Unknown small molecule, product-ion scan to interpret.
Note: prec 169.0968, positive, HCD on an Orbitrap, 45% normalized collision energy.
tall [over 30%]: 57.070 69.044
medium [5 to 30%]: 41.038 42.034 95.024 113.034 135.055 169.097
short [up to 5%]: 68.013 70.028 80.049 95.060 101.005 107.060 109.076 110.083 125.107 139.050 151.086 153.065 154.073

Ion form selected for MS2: [M+H]+. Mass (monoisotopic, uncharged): 168.0899. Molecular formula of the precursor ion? C8H13N2O2+. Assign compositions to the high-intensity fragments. 135.055 C7H7N2O+; 113.034 C4H5N2O2+; 69.044 C3H5N2+; 57.070 C4H9+; 41.038 C3H5+. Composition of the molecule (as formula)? C8H12N2O2. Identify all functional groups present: carboxylic acid, pyrazole. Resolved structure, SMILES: CC(C)(C)c1[nH]ncc1C(=O)O.
